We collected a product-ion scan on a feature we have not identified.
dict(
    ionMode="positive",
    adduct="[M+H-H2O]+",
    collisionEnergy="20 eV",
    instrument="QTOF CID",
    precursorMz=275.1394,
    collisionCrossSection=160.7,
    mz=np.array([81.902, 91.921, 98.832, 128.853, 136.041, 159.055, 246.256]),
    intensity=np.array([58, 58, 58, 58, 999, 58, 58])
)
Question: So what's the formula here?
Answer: C15H20N2O4
Question: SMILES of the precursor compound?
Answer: Cc1ccc(C(=O)N2CCCCC2CCC(=O)O)c(=O)[nH]1
